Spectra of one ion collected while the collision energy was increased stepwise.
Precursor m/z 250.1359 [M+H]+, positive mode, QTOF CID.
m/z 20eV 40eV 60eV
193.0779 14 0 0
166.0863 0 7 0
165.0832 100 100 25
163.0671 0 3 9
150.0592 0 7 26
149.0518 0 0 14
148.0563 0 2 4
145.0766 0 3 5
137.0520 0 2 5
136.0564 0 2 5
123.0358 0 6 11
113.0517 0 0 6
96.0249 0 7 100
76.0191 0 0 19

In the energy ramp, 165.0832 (C9H10FN2+) starts as the base peak and 96.0249 (C5H3FN+) ends as it.
Fragments	193.0779 C10H10FN2O+, 165.0832 C9H10FN2+, 150.0592 C8H7FN2+, 149.0518 C8H6FN2+, 123.0358 C6H4FN2+, 96.0249 C5H3FN+
Formula	C13H16FN3O
Smiles	O=C(NC1CC1)C1CCCN1c1ncccc1F
